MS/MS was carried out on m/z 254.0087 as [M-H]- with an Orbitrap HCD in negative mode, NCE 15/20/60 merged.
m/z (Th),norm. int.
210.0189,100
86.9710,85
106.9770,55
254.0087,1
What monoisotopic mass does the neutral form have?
255.0166
Formula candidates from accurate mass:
C7H6N5O4P (+0.9 ppm), C11H7F2NO2S (-2.3 ppm), C9HF4N5 (-3.3 ppm), C6H10FN3O3S2 (+4.8 ppm); 11 CHNOPSFCl formulas within 5 ppm
MolecularFormula:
C11H7F2NO2S
Formula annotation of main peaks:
210.0189 C10H6F2NS-
Which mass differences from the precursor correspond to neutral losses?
CO2 (carbon dioxide) to 210.0189
SMILES:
O=C(O)c1sc(-c2ccccc2)nc1C(F)F
